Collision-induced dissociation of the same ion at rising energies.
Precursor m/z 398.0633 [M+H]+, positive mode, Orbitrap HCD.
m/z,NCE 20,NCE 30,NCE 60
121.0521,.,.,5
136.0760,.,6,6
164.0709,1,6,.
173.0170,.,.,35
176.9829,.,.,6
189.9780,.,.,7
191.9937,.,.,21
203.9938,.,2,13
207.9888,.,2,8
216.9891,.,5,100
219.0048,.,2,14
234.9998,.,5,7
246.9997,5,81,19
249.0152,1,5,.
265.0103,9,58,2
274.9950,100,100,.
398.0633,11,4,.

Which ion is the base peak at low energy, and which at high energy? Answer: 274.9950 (C12H7N2O2S2+) and 216.9891 (C10H5N2S2+), respectively.
Candidate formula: C19H15N3O3S2. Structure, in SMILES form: COc1ccccc1NC(=O)Cn1cnc2scc(-c3cccs3)c2c1=O.
